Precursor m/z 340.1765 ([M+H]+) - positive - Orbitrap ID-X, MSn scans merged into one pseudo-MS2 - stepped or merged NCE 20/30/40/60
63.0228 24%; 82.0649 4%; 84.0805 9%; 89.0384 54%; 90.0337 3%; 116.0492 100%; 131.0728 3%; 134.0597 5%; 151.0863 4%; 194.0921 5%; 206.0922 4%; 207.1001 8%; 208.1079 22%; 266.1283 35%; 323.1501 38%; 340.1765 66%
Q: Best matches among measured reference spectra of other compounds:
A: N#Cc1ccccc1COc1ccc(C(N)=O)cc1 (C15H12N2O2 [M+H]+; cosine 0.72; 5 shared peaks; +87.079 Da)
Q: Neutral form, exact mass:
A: 339.1695
Q: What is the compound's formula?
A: C18H21N5O2
Q: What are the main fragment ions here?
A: 323.1501 C18H19N4O2+, 266.1283 C16H16N3O+, 208.1079 C10H14N3O2+, 207.1001 C10H13N3O2+, 116.0492 C8H6N+, 89.0384 C7H5+, 84.0805 C5H10N+, 63.0228 C5H3+
Q: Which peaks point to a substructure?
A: 84.0805 = tetrahydropyridinium (piperidine type)
Q: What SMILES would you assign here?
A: Cn1c(=O)cc(N2CCCC(N)C2)n(Cc2ccccc2C#N)c1=O
Q: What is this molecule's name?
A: Alogliptin
